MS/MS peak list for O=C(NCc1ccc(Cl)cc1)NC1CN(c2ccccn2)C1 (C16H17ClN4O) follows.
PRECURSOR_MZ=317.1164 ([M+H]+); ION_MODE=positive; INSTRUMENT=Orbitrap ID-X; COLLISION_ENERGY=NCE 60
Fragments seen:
TALL, > 30 %: 107.0600 176.0818
MEDIUM, 5–30 %: 96.0440 125.0149 133.0757
SHORT, ≤ 5 %: 95.0600
